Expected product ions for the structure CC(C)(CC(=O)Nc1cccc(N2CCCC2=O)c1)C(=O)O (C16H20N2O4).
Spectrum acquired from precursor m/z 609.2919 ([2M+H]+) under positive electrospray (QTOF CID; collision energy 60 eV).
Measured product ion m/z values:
strong (>30%): 177.103 203.082 259.144
medium (5-30%): 217.134 287.140
weak (<5%): 160.077 175.087 241.134
Ion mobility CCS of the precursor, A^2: 234.2
